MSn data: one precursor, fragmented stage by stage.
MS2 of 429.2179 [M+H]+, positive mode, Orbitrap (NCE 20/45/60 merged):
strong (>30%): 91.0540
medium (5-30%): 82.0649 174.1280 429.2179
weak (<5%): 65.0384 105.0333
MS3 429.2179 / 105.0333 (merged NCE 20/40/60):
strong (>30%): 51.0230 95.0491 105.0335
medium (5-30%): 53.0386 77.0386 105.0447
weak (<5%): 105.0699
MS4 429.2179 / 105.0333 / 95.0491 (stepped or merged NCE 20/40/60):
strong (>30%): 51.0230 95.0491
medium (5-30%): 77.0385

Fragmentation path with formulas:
C27H29N2O3+, minus C20H24N2O2 gives C7H5O+
1. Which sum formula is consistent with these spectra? C27H28N2O3
2. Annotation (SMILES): O=C(COc1ccc(C(=O)c2ccccc2)cc1)NC1CCN(Cc2ccccc2)CC1
3. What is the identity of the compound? AdipoRon
